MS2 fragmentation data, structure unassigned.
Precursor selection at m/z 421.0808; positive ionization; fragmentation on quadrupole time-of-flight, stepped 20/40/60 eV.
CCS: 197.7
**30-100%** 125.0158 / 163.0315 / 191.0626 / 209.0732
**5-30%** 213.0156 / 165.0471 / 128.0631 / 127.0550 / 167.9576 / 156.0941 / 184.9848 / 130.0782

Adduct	[M+H]+
Neutral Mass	420.0733
Precursor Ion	C20H22ClN2O2S2+
Fragments	213.0156 C8H9N2OS2+; 209.0732 C12H14ClO+; 191.0626 C12H12Cl+; 165.0471 C10H10Cl+; 163.0315 C10H8Cl+; 128.0631 C10H8+; 127.0550 C10H7+; 125.0158 C7H6Cl+
Diagnostic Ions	125.0158 = chlorobenzyl
Formula	C20H21ClN2O2S2
Rdbe	11
Groups	thioether; benzene ring; thiophene; pyrimidine; aryl chloride
Smiles	CCn1c(SC(c2ccc(Cl)cc2)C2CCOCC2)nc2ccsc2c1=O
Name	2-{[(4-chlorophenyl)(oxan-4-yl)methyl]sulfanyl}-3-ethyl-3H,4H-thieno[3,2-d]pyrimidin-4-one
